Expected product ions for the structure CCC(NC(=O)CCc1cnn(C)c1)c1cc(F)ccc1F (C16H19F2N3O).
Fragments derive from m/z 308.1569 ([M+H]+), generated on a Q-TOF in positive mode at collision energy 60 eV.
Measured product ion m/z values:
> 30 % | 127.0364 [C7H5F2+]
5–30 % | 95.0612 / 101.0205 / 107.0303
≤ 5 % | 109.0767
